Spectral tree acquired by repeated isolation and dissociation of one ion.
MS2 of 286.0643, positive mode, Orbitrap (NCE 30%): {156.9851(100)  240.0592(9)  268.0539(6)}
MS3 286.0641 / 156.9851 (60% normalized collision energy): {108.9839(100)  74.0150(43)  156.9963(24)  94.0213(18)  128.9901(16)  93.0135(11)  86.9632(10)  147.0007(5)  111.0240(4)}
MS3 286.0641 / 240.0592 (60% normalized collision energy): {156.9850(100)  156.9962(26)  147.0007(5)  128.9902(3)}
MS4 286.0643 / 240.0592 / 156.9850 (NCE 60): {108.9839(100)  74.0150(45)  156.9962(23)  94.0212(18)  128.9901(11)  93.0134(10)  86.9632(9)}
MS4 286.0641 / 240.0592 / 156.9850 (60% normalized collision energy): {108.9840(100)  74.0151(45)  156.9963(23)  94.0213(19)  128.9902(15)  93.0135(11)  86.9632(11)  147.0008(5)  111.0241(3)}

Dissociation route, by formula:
C13H14ClFNO3+, minus C6H11NO2 gives C7H3ClFO+
C13H14ClFNO3+, minus CH2O2 gives C12H12ClFNO+, minus C5H9N gives C7H3ClFO+
C13H14ClFNO3+, minus CH2O2 gives C12H12ClFNO+, minus C5H9N gives C7H3ClFO+
adduct	[M+H]+
formula	C13H13ClFNO3
smiles	C(=O)(c1c(F)cccc1Cl)N1CCCC(C(=O)O)C1
